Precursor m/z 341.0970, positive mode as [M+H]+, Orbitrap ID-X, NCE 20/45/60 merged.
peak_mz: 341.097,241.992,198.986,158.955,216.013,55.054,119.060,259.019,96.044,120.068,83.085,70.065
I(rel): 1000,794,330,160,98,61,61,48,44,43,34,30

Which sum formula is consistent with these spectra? C14H21BrN4O
List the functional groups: urea; pyrazole; aryl bromide
Canonical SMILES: O=C(NC1CCCCC1)N1CC(Cn2cc(Br)cn2)C1
